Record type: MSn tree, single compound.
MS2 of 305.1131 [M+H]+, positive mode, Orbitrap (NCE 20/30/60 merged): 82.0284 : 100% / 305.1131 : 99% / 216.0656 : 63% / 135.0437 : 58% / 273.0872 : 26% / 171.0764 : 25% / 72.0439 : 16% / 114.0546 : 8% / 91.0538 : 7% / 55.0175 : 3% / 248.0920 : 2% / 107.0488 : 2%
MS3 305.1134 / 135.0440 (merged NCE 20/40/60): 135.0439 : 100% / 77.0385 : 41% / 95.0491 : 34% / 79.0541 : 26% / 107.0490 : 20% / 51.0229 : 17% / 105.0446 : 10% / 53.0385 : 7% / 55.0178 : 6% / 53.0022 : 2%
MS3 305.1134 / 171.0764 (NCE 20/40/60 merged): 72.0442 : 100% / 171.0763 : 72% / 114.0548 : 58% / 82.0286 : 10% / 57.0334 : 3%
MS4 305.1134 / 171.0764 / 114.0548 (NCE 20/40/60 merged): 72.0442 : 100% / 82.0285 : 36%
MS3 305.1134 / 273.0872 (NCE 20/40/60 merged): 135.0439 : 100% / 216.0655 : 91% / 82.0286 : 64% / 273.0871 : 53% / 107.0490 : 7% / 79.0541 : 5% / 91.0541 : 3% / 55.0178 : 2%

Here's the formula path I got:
C15H17N2O5+, minus C7H10N2O3 gives C8H7O2+
C15H17N2O5+, minus CH4O gives C14H13N2O4+
Question: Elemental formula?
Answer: C15H16N2O5
Question: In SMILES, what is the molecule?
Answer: COC(=O)c1cc(C)ccc1Oc1cc(=O)n(C)c(=O)n1C
